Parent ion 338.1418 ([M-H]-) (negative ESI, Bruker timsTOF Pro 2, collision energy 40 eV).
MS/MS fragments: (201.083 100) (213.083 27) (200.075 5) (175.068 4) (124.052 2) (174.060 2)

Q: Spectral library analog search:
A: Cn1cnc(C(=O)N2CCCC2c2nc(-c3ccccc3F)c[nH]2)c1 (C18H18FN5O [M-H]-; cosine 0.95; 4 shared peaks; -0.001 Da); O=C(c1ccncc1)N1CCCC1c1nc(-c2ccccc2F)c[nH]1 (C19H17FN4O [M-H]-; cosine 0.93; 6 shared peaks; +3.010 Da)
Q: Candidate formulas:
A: C18H18FN5O (-1.4 ppm), C10H20ClF2N9 (-2.2 ppm), C13H21N7O2S (+3.9 ppm), C20H21NO4 (+6.0 ppm), C18H23F2NOS (+6.6 ppm); 43 CHNOPSFCl formulas within 10 ppm
Q: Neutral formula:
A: C18H18FN5O
Q: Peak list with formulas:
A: 213.083 C13H10FN2-; 201.083 C12H10FN2-; 200.075 C12H9FN2-; 175.068 C10H8FN2-
Q: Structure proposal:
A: Cn1cc(C(=O)N2CCCC2c2nc(-c3ccccc3F)c[nH]2)cn1
